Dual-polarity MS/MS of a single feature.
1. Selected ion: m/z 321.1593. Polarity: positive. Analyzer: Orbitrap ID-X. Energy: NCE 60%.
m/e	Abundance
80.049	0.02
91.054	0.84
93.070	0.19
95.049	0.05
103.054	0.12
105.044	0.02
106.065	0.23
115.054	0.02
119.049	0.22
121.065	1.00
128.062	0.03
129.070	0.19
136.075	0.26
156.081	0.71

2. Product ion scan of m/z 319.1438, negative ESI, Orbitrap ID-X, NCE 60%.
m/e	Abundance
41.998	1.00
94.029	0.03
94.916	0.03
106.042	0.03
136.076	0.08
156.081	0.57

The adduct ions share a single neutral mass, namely 320.1520 from 321.1593 as [M+H]+, 320.1511 from 319.1438 as [M-H]-.
Formula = C20H20N2O2
Fragments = from the [M-H]- precursor, 156.081 C11H10N-; 136.076 C8H10NO-; 41.998 CNO-
Smiles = O=C(NCCc1ccc(O)cc1)C(c1ccccc1)n1cccc1
